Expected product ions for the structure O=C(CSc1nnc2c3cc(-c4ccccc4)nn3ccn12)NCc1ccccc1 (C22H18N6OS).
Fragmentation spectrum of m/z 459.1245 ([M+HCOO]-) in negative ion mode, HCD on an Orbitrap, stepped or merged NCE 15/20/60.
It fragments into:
No.	m/z	相対強度 %	帰属
1	41.998	13	CNO-
2	44.998	8
3	72.975	8	C2HOS-
4	135.027	6
5	178.032	100
6	234.077	19
7	248.081	4
8	266.049	7
9	339.135	16
10	413.118	39	C22H17N6OS-
